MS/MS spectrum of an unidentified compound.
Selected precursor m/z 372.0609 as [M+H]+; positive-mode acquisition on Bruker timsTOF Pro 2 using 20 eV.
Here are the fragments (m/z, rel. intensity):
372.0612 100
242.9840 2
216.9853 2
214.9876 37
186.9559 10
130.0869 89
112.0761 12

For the [M+H]+ case the neutral comes to 372.0609 - 1.0073 = 371.0536 Da.
Elemental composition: C16H19BrFNO3, +1.1 ppm, RDBE 7.
Fragment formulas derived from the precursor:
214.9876 C9H9BrF+, loss of C7H11NO3
186.9559 C7H5BrF+, loss of C9H15NO3
130.0869 C6H12NO2+, loss of C10H8BrFO
112.0761 C6H10NO+, loss of C10H10BrFO2
Fragment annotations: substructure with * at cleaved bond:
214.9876 *C(C)Cc1ccc(F)c(Br)c1
186.9559 *Cc1ccc(F)c(Br)c1
130.0869 *N1CCC(C(=O)O)CC1
Final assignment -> 1-[3-(3-bromo-4-fluorophenyl)-2-methylpropanoyl]piperidine-4-carboxylic acid, C16H19BrFNO3, CC(Cc1ccc(F)c(Br)c1)C(=O)N1CCC(C(=O)O)CC1
